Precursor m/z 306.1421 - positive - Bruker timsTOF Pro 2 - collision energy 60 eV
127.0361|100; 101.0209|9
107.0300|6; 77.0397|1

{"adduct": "[M+H]+", "candidate_formulas": "C16H17F2N3O (+2.8 ppm), C15H22ClF2NO (-3.2 ppm), C13H21F2N3OS (-8.2 ppm); 26 CHNOPSFCl formulas within 10 ppm", "formula": "C16H17F2N3O", "fragments": "127.0361 C7H5F2+", "smiles": "Fc1cccc(F)c1CN1CCC(Oc2cnccn2)CC1"}
